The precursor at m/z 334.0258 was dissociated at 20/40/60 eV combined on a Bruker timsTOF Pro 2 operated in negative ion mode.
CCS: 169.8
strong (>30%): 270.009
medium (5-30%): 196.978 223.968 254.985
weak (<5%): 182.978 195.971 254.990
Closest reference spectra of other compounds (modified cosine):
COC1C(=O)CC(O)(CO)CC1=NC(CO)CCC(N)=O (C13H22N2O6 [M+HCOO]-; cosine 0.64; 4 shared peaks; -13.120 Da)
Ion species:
[M+HCOO]-
Formula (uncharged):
C12H13Cl2NO3
What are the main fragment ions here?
270.009 C12H10Cl2NO2-, 223.968 C10H4Cl2NO-, 195.971 C9H4Cl2N-
Canonical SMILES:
CN(C(=O)CO)C1c2cc(Cl)cc(Cl)c2CC1O
